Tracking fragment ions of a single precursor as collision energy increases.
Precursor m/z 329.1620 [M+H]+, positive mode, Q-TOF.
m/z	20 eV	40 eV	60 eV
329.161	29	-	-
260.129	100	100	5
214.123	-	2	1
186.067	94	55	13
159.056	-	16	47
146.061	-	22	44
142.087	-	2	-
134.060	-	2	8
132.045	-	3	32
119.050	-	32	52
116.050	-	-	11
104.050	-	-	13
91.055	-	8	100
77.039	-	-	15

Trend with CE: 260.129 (C15H18NO3+) dominant early, 91.055 (C7H7+) dominant late.
Note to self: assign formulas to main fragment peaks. 260.129 C15H18NO3+; 186.067 C10H8N3O+; 146.061 C9H8NO+; 132.045 C8H6NO+; 119.050 C8H7O+; 116.050 C8H6N+; 104.050 C7H6N+; 91.055 C7H7+. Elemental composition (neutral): C17H20N4O3. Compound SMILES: CC1(C(=O)O)CCCN(C(=O)c2ccccc2Cn2cncn2)C1.
